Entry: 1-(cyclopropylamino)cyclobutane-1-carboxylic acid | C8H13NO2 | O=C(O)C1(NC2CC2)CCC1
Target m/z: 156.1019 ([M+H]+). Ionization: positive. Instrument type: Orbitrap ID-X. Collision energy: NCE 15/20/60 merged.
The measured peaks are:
ProductMz  Int.  annotation
110.0964  100  C7H12N+
70.0649  23  C4H8N+
156.1019  22  C8H14NO2+
53.0384  21  C4H5+
82.0650  17  C5H8N+
55.0540  8  C4H7+
54.0335  8  C3H4N+
41.0384  8  C3H5+
128.1069  8  C7H14NO+
58.0650  6  C3H8N+
42.0336  5  C2H4N+
